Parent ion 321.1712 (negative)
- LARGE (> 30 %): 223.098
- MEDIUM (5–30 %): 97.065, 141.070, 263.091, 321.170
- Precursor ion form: [M-H]-
- Candidate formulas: C11H26N6O3S (-0.7 ppm), C19H30S2 (-1.3 ppm), C18H26O5 (+1.4 ppm), C19H22N4O (-2.7 ppm); 14 CHNOPSFCl formulas within 5 ppm
- Give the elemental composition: C19H22N4O
- Annotated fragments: 223.098 C13H11N4-; 97.065 C6H9O-
- Please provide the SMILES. Cc1c(-c2cccc(NC(=O)CC(C)(C)C)c2)nc2ncccn12
- MS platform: Orbitrap ID-X
- Collision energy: 60% (normalized)
